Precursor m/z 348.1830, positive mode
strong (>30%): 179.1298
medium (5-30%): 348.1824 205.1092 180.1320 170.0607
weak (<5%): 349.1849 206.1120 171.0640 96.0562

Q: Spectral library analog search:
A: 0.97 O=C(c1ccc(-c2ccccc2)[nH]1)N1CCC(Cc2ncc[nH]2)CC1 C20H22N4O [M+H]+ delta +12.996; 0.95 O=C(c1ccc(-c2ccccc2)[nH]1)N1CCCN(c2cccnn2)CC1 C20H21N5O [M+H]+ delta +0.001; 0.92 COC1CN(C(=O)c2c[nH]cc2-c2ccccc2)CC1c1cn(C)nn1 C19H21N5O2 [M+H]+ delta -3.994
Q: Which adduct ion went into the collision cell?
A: [M+H]+
Q: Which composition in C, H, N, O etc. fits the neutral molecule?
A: C20H21N5O
Q: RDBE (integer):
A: 13
Q: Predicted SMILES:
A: O=C(c1ccc(-c2ccccc2)[nH]1)N1CCC(Nc2cccnn2)CC1
Q: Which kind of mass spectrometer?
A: Bruker timsTOF Pro 2
Q: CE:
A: 20 eV
Q: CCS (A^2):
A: 186.3
